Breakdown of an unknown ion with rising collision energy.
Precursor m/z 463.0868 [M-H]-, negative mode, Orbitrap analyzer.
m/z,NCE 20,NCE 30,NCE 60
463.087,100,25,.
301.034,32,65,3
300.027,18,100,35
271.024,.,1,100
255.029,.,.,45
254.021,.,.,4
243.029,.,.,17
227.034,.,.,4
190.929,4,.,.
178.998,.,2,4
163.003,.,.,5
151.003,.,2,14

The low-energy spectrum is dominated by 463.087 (C21H19O12-), the high-energy spectrum by 271.024 (C14H7O6-).
FRAGMENTS	301.034 C15H9O7-; 300.027 C15H8O7-; 271.024 C14H7O6-; 255.029 C14H7O5-; 151.003 C7H3O4-
FORMULA	C21H20O12
SMILES	O=c1c(OC2OC(CO)C(O)C(O)C2O)c(-c2ccc(O)c(O)c2)oc2cc(O)cc(O)c12
